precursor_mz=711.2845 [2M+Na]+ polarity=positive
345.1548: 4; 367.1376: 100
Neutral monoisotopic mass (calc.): 344.1485
What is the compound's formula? C17H20N4O4
Fragmentation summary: 367.1376 C17H20N4NaO4+
Instrument: Bruker timsTOF Pro 2
Energy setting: 20 eV
Collision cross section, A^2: 246.5
